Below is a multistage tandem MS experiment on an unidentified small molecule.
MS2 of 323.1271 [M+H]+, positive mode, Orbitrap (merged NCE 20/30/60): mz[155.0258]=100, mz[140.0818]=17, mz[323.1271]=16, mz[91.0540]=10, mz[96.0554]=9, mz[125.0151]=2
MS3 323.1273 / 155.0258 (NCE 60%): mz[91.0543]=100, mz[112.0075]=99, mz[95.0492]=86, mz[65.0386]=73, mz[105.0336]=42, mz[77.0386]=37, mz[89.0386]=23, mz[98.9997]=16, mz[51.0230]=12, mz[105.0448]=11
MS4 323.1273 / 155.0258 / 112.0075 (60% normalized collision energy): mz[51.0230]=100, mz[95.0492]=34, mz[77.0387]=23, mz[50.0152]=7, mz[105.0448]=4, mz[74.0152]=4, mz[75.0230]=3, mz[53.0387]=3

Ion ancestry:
C15H20ClN4O2+, minus C7H12N4O gives C8H8ClO+, minus C2H3O gives C6H5Cl+
FORMULA: C15H19ClN4O2
SMILES: COc1ccc(CNCc2nnc3n2CCOCC3)c(Cl)c1
